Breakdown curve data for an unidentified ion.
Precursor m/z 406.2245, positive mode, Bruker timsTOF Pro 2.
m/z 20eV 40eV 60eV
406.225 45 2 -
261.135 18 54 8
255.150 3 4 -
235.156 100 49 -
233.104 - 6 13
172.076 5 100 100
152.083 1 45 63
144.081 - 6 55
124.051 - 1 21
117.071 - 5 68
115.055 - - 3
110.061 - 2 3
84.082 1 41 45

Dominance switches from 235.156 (C12H19N4O+) to 172.076 (C11H10NO+) across the collision energy range.
Which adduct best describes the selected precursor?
[M+H]+
Interpreted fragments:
261.135 C13H17N4O2+, 235.156 C12H19N4O+, 233.104 C11H13N4O2+, 172.076 C11H10NO+, 152.083 C7H10N3O+, 144.081 C10H10N+, 124.051 C5H6N3O+, 84.082 C5H10N+
Which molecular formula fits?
C23H27N5O2
Structure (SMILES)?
Cc1cc(C)c2cc(C(=O)N3CCCC(n4ncc(N5CCC5)cc4=O)C3)[nH]c2c1
